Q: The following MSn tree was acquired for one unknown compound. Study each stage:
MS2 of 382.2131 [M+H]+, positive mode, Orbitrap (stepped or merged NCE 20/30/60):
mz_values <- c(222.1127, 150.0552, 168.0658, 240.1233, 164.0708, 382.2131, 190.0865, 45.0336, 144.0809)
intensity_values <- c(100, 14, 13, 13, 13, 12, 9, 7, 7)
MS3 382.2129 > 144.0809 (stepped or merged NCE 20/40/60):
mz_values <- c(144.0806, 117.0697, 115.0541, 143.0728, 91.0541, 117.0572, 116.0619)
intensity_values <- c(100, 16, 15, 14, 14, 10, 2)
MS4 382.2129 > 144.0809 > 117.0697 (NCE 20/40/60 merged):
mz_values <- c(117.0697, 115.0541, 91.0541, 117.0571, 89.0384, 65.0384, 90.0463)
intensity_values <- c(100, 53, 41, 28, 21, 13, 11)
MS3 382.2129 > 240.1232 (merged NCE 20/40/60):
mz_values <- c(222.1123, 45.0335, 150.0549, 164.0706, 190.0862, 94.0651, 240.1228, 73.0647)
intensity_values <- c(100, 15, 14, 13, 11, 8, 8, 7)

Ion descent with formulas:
C22H28N3O3+ -(C12H18N2O3)-> C10H10N+ -(CHN)-> C9H9+
Predicted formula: C22H27N3O3
Class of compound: Indoles and derivatives / Indoles
Tentative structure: COCCCn1c(C)cc(C)c(C(=O)NCCc2c[nH]c3ccccc23)c1=O
